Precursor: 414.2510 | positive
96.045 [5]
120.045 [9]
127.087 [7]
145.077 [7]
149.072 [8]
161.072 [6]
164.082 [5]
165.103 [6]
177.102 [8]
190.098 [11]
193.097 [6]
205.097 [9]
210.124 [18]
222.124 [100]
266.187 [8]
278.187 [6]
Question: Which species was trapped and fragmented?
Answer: [M+H]+
Question: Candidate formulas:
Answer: C17H34F3N5OS (+0.3 ppm), C19H38ClF2N3S (-1.4 ppm), C22H31N5O3 (+2.5 ppm), C17H40ClN5S2 (+5.7 ppm), C19H33ClFN7 (-7.9 ppm); 55 CHNOPSFCl formulas within 10 ppm
Question: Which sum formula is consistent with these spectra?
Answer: C22H31N5O3
Question: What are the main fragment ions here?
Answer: 222.124 C11H16N3O2+, 210.124 C10H16N3O2+, 190.098 C10H12N3O+
Question: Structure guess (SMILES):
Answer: c1c(C)cncc1C(=O)NCC1CC(=O)N(C(C)(C)C)C1c1cnn(CCOC)c1
Question: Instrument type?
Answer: Bruker timsTOF Pro 2
Question: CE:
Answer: 40 eV
Question: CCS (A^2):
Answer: 205.9
